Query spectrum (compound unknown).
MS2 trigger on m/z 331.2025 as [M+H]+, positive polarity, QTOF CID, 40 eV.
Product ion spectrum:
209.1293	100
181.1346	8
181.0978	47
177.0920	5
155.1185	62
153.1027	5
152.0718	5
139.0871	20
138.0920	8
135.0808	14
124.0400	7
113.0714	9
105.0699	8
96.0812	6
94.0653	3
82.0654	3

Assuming [M+H]+, what neutral mass results? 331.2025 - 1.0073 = 330.1952 Da.
Only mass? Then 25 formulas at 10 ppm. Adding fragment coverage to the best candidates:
C19H26N2O3 +2.7 ppm, 100%
C14H27ClN6O +5.3 ppm, 100%
C13H27N6O2P +5.8 ppm, 100%
C12H23FN8O2 +7.3 ppm, 100%
Candidate C19H26N2O3 preferred (+2.7 ppm, RDBE 8); candidates such as C14H27ClN6O achieve the same coverage only with more heteroatom kinds.
Subformula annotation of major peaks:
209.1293 C11H17N2O2+, loss of C8H10O
181.0978 C9H13N2O2+, loss of C10H14O
155.1185 C8H15N2O+, loss of C11H12O2
139.0871 C7H11N2O+, loss of C12H16O2
135.0808 C9H11O+, loss of C10H16N2O2
Verdict: Cc1ccc(OCCC(=O)N2CCC3(CC2)CNC(=O)C3)cc1C (formula C19H26N2O3).
